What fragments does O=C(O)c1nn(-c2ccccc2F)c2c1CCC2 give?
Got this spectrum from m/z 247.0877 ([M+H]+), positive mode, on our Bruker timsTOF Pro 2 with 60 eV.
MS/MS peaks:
strong [> 30 %]	95.030 [C6H4F+]; 135.049
medium [5–30 %]	74.016; 75.024; 107.030; 108.037; 122.041; 126.035; 133.045; 134.041; 146.041; 173.052 [C10H6FN2+]; 185.064 [C12H8FN+]
weak [≤ 5 %]	115.042; 123.035; 127.055
